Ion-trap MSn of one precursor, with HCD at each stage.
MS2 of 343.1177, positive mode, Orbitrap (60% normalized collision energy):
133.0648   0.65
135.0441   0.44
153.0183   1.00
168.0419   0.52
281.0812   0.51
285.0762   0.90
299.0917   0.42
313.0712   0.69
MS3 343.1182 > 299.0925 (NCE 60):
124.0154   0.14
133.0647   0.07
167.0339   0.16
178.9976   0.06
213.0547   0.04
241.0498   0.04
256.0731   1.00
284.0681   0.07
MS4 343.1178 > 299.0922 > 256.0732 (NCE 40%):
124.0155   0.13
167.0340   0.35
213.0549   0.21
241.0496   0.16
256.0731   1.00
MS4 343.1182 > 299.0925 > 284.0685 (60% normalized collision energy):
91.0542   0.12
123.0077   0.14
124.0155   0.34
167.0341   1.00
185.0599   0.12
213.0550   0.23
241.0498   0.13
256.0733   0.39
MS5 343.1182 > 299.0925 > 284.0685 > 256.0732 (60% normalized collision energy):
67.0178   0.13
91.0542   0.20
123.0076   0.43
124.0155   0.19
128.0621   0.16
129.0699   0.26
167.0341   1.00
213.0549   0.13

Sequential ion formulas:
C19H19O6+ -(C2H4O)-> C17H15O5+ -(C2H3O)-> C15H12O4+
C19H19O6+ -(C2H4O)-> C17H15O5+ -(CH3)-> C16H12O5+ -(CO)-> C15H12O4+
adduct: [M+H]+
formula: C19H18O6
class: O-methylated flavonoids
name: Scutellarein tetramethyl ether
smiles: COc1ccc(-c2cc(=O)c3c(OC)c(OC)c(OC)cc3o2)cc1
reported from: Orthosiphon grandiflorus, Orthosiphon aristatus, among others
